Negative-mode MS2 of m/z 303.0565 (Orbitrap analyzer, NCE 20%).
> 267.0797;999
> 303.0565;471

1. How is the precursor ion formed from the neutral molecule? [M-H]-
2. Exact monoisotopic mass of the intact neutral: 304.0648
3. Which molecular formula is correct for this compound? C12H17ClN2O3S
4. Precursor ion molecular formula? C12H16ClN2O3S-
5. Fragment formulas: 267.0797 C12H15N2O3S-
6. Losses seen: ClH (hydrogen chloride) to 267.0797
7. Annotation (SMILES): CC(C)NS(=O)(=O)c1ccc(NC(=O)C(C)Cl)cc1
